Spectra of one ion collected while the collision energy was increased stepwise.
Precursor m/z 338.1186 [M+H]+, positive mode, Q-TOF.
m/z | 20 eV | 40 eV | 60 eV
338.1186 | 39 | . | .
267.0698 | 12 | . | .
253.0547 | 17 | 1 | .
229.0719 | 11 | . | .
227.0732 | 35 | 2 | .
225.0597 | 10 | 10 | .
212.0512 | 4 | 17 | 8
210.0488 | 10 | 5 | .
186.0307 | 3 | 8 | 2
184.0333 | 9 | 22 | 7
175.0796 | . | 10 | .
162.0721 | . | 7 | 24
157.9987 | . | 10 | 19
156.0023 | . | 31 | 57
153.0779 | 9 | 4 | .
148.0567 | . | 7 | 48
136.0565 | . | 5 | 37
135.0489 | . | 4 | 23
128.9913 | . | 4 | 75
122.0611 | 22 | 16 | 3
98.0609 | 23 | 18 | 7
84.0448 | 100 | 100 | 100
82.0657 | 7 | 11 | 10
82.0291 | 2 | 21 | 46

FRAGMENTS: 253.0547 C12H11ClFN2O+, 225.0597 C11H11ClFN2+, 184.0333 C9H8ClFN+, 175.0796 C11H10FN+, 162.0721 C10H9FN+, 156.0023 C7H4ClFN+, 148.0567 C9H7FN+, 136.0565 C8H7FN+
FORMULA: C15H17ClFN5O
SMILES: CC1CN(c2ccc(Cl)c(F)c2)CCN1C(=O)c1cn(C)nn1
NAME: 4-(4-chloro-3-fluorophenyl)-2-methyl-1-(1-methyl-1H-1,2,3-triazole-4-carbonyl)piperazine
